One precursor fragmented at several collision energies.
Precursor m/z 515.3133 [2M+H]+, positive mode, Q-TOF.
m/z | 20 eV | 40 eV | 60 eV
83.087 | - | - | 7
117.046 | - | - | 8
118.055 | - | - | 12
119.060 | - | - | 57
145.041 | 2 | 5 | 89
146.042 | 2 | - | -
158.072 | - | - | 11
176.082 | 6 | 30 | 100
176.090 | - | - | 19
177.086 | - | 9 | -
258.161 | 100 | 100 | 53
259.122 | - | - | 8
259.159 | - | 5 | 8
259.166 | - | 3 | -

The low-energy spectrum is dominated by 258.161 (C15H20N3O+), the high-energy spectrum by 176.082 (C9H10N3O+).
fragments	258.161 C15H20N3O+, 176.082 C9H10N3O+, 158.072 C9H8N3+, 145.041 C8H5N2O+, 119.060 C7H7N2+, 118.055 C7H6N2+
formula	C15H19N3O
smiles	CC(N(C)C(=O)c1ccc2[nH]cnc2c1)C1(C)CC1
